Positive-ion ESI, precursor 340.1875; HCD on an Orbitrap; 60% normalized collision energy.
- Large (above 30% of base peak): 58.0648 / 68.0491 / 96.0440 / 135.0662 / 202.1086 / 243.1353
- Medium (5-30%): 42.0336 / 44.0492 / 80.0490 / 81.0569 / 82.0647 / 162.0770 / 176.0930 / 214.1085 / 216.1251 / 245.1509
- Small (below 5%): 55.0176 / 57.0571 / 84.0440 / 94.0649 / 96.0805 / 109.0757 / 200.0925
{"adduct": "[M+H]+", "neutral_mass": "339.1808", "precursor_ion": "C17H22N7O+", "fragments": "202.1086 C10H12N5+; 135.0662 C6H7N4+; 96.0440 C5H6NO+", "formula": "C17H21N7O", "rdbe": "11", "groups": "tertiary amine; aniline nitrogen; pyrrolidine", "smiles": "Cc1cc(CN2CC3CN(c4ccc5nnc(C)n5n4)CC3C2)on1"}
